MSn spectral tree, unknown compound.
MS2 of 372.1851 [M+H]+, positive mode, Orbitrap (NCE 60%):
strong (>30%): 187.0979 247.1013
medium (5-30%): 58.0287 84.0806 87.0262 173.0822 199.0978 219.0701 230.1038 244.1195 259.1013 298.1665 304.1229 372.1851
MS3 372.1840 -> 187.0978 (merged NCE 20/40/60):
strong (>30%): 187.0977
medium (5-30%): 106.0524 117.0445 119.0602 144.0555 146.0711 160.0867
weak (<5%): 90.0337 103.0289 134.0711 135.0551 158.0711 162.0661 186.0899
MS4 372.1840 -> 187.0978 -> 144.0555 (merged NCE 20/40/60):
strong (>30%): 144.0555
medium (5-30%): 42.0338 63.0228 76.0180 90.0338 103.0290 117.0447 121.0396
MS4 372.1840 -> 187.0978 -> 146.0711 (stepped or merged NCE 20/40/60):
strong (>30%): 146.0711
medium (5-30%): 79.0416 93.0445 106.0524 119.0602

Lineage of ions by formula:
C19H26N5OS+ -(C9H15NOS)-> C10H11N4+ -(C2H5N)-> C8H6N3+
C19H26N5OS+ -(C9H15NOS)-> C10H11N4+ -(C2H3N)-> C8H8N3+
Formula: C19H25N5OS
Smiles: O=C(Cn1ccnc1-c1ccnc(N2CCSCC2)c1)NC1CCCC1
